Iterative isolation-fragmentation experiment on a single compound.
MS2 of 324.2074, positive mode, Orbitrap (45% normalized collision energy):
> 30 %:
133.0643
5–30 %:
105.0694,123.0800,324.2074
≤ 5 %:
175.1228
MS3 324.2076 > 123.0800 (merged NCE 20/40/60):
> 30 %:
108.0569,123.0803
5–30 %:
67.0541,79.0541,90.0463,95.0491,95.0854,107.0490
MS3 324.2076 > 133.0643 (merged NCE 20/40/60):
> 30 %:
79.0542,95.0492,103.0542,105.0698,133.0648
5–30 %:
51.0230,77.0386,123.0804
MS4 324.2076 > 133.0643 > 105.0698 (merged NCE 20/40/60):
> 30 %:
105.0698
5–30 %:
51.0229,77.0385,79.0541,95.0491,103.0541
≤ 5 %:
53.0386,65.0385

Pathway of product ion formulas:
C20H26N3O+ -(C11H17N3)-> C9H9O+ -(CO)-> C8H9+
Adduct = [M+H]+
Formula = C20H25N3O
Smiles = Cc1ccc(C)c(C(=O)NCC2CCN(c3ccncc3)CC2)c1
